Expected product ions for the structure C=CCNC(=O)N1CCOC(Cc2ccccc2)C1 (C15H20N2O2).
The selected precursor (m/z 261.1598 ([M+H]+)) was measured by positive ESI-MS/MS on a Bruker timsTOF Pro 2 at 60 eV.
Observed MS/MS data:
w [up to 5%]: m/z 117.071 [C9H9+]
m [5 to 30%]: m/z 115.055 [C9H7+] 65.039 [C5H5+]
s [over 30%]: m/z 91.055 [C7H7+]
CCS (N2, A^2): 159.3
